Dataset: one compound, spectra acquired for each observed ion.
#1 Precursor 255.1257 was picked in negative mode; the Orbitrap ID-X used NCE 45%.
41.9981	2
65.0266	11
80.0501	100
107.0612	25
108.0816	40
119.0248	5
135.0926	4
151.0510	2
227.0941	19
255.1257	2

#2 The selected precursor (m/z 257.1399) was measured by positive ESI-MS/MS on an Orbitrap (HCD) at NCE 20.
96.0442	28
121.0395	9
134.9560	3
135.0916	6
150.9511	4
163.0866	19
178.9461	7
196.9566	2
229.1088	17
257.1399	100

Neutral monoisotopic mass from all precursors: 256.1330 from 255.1257 as [M-H]-, 256.1326 from 257.1399 as [M+H]+.
State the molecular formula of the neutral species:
C14H16N4O
Fragmentation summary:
from the [M+H]+ precursor, 229.1088 C12H13N4O+; 163.0866 C9H11N2O+; 135.0916 C8H11N2+; 121.0395 C6H5N2O+
Identify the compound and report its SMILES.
Cn1ncc(C2CCC2)c1C(=O)Nc1ccncc1
